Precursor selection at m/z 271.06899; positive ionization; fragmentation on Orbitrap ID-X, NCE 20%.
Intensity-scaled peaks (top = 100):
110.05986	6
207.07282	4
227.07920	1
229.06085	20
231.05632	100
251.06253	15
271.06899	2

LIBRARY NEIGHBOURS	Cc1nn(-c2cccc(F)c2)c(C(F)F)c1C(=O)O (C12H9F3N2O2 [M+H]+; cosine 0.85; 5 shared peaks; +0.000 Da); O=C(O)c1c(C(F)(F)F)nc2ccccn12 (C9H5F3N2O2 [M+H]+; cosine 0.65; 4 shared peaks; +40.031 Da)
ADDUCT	[M+H]+
FORMULA	C12H9F3N2O2
FRAGMENTS	251.06253 C12H9F2N2O2+; 231.05632 C12H8FN2O2+; 207.07282 C11H9F2N2+
SMILES	O=C(O)c1cn(Cc2ccccn2)cc1C(F)(F)F
NAME	1-(pyridin-2-ylmethyl)-4-(trifluoromethyl)-1H-pyrrole-3-carboxylic acid
